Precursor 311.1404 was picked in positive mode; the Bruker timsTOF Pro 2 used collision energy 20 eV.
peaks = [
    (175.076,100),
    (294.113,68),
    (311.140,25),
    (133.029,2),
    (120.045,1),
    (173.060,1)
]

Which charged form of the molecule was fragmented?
[M+H]+
Monoisotopic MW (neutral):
310.1317
Which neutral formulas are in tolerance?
C12H20F2N2O5 (-2.9 ppm), C18H18N2O3 (+4.5 ppm), C14H22F3O2P (+7.0 ppm), C8H22N8OS2 (-8.6 ppm); 38 CHNOPSFCl formulas within 10 ppm
State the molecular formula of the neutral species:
C18H18N2O3
Precursor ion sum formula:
C18H19N2O3+
Top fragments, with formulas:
294.113 C18H16NO3+, 175.076 C11H11O2+
Characteristic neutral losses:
H3N (ammonia) to 294.113
Structural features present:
amide, benzene ring
Assigned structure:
c1ccc(NC(=O)c2cccc3c2OC(C)C3C)cc1C(N)=O
